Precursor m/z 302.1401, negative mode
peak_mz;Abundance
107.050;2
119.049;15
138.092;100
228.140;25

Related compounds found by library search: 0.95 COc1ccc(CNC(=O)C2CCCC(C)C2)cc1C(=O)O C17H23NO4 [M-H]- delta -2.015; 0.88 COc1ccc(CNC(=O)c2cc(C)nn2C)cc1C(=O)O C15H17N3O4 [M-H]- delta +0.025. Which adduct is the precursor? [M-H]-. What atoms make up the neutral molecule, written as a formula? C17H21NO4. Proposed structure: COc1ccc(CNC(=O)C2C3CCCCC32)cc1C(=O)O. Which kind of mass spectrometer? Bruker timsTOF Pro 2. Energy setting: 40 eV. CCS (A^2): 186.3.
